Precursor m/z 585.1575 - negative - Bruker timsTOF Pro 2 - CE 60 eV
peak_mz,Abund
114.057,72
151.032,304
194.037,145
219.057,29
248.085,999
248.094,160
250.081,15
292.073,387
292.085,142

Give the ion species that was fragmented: [2M-H]-
Formula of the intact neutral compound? C15H16ClNO3
What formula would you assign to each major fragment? 248.085 C14H15ClNO-, 194.037 C10H9ClNO-, 151.032 C9H8Cl-
Structure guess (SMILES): O=C(O)C1CCN(C(=O)C2CC2c2cccc(Cl)c2)C1
